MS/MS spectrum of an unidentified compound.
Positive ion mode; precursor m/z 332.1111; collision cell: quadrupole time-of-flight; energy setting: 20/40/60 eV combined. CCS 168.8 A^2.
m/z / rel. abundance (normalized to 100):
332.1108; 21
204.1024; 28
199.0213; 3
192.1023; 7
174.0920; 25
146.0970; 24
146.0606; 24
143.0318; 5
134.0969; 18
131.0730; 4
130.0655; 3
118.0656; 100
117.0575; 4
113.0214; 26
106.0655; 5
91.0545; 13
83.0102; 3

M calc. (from [M+H]+): 332.1111 - 1.0073 = 331.1038 Da
Elemental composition C15H16F3NO4 (+2.1 ppm, RDBE 7), picked from 64 formulas within 10 ppm.
The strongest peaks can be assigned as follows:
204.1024 C12H14NO2+, loss of C3H3F3O2
192.1023 C11H14NO2+, loss of C4H3F3O2
146.0606 C9H8NO+, loss of C6H9F3O3
143.0318 C4H6F3O2+, loss of C11H11NO2
134.0969 C9H12N+, loss of C6H5F3O4
118.0656 C8H8N+, loss of C7H9F3O4
113.0214 C3H4F3O+, loss of C12H13NO3
106.0655 C7H8N+, loss of C8H9F3O4
91.0545 C7H7+, loss of C8H10F3NO4; benzyl/tropylium
Portions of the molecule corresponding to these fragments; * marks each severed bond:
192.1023 *OCC(=O)N1CCCc2ccccc21
143.0318 *C(=O)COCC(F)(F)F
134.0969 *N1CCCc2ccccc21
113.0214 *COCC(F)(F)F
Identified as O=C(COCC(F)(F)F)OCC(=O)N1CCCc2ccccc21 (molecular formula C15H16F3NO4).
Heads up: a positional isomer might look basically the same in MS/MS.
